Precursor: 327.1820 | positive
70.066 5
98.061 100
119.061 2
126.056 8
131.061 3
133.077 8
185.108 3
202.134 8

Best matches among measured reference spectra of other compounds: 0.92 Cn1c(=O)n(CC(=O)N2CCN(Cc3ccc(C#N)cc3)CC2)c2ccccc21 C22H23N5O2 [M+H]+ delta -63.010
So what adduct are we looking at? [M+H]+
Neutral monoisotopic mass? 326.1743
Deduce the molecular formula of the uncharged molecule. C18H22N4O2
Label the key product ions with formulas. 202.134 C12H16N3+, 133.077 C8H9N2+, 131.061 C8H7N2+, 126.056 C6H8NO2+, 98.061 C5H8NO+, 70.066 C4H8N+
What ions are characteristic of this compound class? 70.066 = pyrrolinium (proline/pyrrolidine immonium)
Identify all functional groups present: amide, lactam, pyridine, piperidine
Output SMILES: N1(CC(=O)N2CCCC(c3c[nH]c4ncccc34)C2)CCCC1=O
MS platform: Bruker timsTOF Pro 2
Collision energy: 40 eV
Collision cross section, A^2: 170.2
